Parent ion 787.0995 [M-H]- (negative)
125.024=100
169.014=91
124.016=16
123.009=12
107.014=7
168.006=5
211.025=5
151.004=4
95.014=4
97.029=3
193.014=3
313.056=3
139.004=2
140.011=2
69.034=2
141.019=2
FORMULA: C34H28O22
RDBE: 21
NP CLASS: Shikimates and Phenylpropanoids; Phenolic acids (C6-C1)
GROUPS: ester; phenol; alcohol; benzene ring
NAME: 1,3,4,6-Tetragalloylglucose
SMILES: O=C(OCC1OC(OC(=O)c2cc(O)c(O)c(O)c2)C(O)C(OC(=O)c2cc(O)c(O)c(O)c2)C1OC(=O)c1cc(O)c(O)c(O)c1)c1cc(O)c(O)c(O)c1
INSTRUMENT: Orbitrap ID-X
COLLISION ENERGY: NCE 60
